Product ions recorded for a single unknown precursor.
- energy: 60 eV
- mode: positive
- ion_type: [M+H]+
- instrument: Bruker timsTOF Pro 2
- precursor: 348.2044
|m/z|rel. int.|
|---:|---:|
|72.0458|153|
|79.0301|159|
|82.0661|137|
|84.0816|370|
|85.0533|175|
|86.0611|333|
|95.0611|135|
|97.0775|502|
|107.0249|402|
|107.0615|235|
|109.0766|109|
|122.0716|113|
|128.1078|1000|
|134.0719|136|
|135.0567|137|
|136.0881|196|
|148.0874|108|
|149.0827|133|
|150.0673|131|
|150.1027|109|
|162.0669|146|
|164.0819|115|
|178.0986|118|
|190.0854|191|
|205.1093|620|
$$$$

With [M+H]+ as the ion type, we get M = 348.2044 - 1.0073 = 347.1971.
25 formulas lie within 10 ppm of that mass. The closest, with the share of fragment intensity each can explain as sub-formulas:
C15H22FN9 -3.2 ppm, 80%
C17H25N5O3 +4.0 ppm, 100%
C12H23F2N9O -6.4 ppm, 84%
C11H26N9O2P +7.0 ppm, 94%
C22H25N3O -7.6 ppm, 84%
Fragment-based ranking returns C17H25N5O3; error = +4.0 ppm, RDBE = 8.
Peak-by-peak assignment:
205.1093 C10H13N4O+, loss of C7H13NO2
136.0881 C7H10N3+, loss of C10H16N2O3
128.1078 C7H14NO+, loss of C10H12N4O2
107.0615 C6H7N2+, loss of C11H19N3O3
107.0249 C5H3N2O+, loss of C12H23N3O2
97.0775 C5H9N2+, loss of C12H17N3O3
86.0611 C4H8NO+, loss of C13H18N4O2
84.0816 C5H10N+, loss of C12H16N4O3
79.0301 C4H3N2+, loss of C13H23N3O3
Product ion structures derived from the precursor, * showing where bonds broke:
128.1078 *CN1CCOCC1(C)C
107.0249 *c1oc(C)nc1C#N
All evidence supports C17H25N5O3 with the connectivity Cc1nc(C#N)c(N2CCN(C(=O)CN3CCOCC3(C)C)CC2)o1.
